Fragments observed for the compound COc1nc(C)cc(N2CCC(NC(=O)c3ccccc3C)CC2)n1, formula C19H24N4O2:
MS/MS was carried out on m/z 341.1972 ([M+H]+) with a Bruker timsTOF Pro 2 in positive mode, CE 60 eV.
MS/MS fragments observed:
91.055 | 1.00 C7H7+; 119.050 | 0.79 C8H7O+; 123.056 | 0.55 C6H7N2O+; 152.083 | 0.54 C7H10N3O+; 82.029 | 0.05 C4H4NO+; 206.129 | 0.05 C11H16N3O+; 138.067 | 0.05 C6H8N3O+; 140.083 | 0.05 C6H10N3O+; 166.098 | 0.05 C8H12N3O+; 178.098 | 0.04 C9H12N3O+; 139.074 | 0.03; 109.040 | 0.03 C5H5N2O+
CCS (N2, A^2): 188.6
